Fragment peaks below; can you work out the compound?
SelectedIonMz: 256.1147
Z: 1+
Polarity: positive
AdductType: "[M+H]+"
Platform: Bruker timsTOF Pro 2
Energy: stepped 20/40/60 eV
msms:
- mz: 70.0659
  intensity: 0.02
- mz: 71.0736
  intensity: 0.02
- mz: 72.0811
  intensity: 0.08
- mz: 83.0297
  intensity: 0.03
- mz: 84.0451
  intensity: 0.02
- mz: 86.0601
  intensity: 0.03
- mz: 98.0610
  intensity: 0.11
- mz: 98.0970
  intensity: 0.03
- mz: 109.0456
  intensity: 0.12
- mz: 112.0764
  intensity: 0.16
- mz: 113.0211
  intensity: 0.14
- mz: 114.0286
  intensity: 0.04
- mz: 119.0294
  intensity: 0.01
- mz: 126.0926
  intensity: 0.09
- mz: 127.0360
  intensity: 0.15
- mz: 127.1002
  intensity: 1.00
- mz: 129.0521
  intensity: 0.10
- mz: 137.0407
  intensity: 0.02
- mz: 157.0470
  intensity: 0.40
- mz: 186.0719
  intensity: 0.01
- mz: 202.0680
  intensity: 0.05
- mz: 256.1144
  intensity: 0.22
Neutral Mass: 255.1071
Precursor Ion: C13H16F2NO2+
Fragments: 157.0470 C8H7F2O+; 129.0521 C7H7F2+; 127.1002 C7H13NO+; 127.0360 C7H5F2+; 126.0926 C7H12NO+; 113.0211 C6H3F2+; 112.0764 C6H10NO+; 98.0610 C5H8NO+
Formula: C13H15F2NO2
Rdbe: 6
Groups: amide; benzene ring; aryl fluoride
Smiles: c1(F)ccc(OC(C)C(=O)NCC2CC2)cc1F
